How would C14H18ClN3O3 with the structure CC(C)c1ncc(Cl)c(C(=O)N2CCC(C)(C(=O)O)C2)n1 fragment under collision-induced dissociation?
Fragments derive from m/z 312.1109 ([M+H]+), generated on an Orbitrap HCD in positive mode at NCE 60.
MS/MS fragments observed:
strong (30-100%): 112.9901 [C4H2ClN2+] 155.0370 [C7H8ClN2+] | medium (5-30%): 43.0542 [C3H7+] 68.0494 [C4H6N+] 82.0650 [C5H8N+] 83.0729 [C5H9N+] 85.9791 | weak (0-5%): 41.0386 [C3H5+] 84.0807 [C5H10N+]
